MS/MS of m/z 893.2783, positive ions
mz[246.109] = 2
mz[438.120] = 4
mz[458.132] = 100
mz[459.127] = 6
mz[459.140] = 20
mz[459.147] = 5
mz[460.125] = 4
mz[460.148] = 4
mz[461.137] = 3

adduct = [2M+Na]+
formula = C21H23F2N3O3S
precursor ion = C42H46F4N6NaO6S2+
groups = amide, thioether, benzene ring, pyridine, pyrrolidine
smiles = CN(Cc1ccc(OC(F)F)cc1)C(=O)CSc1ccc(C(=O)N2CCCC2)cn1
name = N-{[4-(difluoromethoxy)phenyl]methyl}-N-methyl-2-{[5-(pyrrolidine-1-carbonyl)pyridin-2-yl]sulfanyl}acetamide
instrument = Bruker timsTOF Pro 2
collision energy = stepped 20/40/60 eV
ccs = 278.3
